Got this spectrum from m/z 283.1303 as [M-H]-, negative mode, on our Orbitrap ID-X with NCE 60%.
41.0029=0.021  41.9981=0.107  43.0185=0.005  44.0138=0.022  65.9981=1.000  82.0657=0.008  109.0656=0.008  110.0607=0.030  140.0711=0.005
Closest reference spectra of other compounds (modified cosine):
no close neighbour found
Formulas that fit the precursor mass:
C13H26ClFOS (-0.4 ppm), C13H20N2O5 (+1.2 ppm), C14H24N2S2 (-1.8 ppm), C16H25ClS (+3.6 ppm), C8H21ClN6O3 (+4.3 ppm); 13 CHNOPSFCl formulas within 5 ppm
Elemental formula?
C13H20N2O5
Main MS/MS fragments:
65.9981 C3NO-; 41.9981 CNO-
In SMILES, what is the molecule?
COc1cc(C(=O)NC(CCO)C2CCOCC2)on1
